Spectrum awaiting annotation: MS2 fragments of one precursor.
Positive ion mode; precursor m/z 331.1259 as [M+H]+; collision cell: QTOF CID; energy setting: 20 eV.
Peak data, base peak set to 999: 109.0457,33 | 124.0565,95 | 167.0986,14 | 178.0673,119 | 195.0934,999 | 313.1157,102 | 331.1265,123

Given [M+H]+, one obtains M = 331.1259 - 1.0073 = 330.1186 Da.
66 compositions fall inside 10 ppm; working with C18H16F2N2O2 (+1.9 ppm; RDBE 11).
Fragment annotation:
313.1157 C18H15F2N2O+, loss of water (H2O)
195.0934 C10H12FN2O+, loss of C8H5FO
Cleaved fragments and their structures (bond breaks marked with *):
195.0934 *NC1CCN(c2ccccc2F)C1=O
Verdict: 2-(2-fluorophenyl)-N-[1-(2-fluorophenyl)-2-oxopyrrolidin-3-yl]acetamide, formula C18H16F2N2O2, SMILES O=C(Cc1ccccc1F)NC1CCN(c2ccccc2F)C1=O.
